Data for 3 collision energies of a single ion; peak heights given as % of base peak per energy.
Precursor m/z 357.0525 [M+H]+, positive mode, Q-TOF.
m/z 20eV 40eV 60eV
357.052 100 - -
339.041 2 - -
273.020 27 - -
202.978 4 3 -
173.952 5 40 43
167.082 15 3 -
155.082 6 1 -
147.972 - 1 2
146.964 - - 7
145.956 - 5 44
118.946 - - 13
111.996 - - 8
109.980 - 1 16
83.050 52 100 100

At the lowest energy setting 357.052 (C14H15Cl2N4O3+) is the base peak; at the highest, 83.050 (C5H7O+) is.
1. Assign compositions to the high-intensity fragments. 273.020 C11H11Cl2N2O2+; 173.952 C6H2Cl2NO+; 167.082 C8H11N2O2+; 145.956 C5H2Cl2N+; 109.980 C5HClN+; 83.050 C5H7O+
2. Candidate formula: C14H14Cl2N4O3
3. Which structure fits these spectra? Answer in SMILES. Cc1noc(C2OCCC2CNC(=O)c2c(Cl)cncc2Cl)n1
4. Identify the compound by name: 3,5-dichloro-N-{[(2S,3S)-2-(3-methyl-1,2,4-oxadiazol-5-yl)oxolan-3-yl]methyl}pyridine-4-carboxamide
